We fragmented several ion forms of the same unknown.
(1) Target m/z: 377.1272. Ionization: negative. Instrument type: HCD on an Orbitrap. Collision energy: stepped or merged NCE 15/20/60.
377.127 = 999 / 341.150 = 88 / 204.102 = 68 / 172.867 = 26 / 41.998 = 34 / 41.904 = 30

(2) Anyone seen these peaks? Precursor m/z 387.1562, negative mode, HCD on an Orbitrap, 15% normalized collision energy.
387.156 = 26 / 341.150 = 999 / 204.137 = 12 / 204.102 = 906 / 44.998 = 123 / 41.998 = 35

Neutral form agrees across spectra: 342.1578 from 377.1272 as [M+Cl]-, 342.1580 from 387.1562 as [M+HCOO]-.
Formula	C19H22N2O4
Fragments	from the [M+Cl]- precursor, 341.150 C19H21N2O4-, 204.102 C12H14NO2-, 41.998 CNO-
Smiles	CC(O)(CCc1ccccc1)CNC(=O)Nc1ccc2c(c1)OCO2
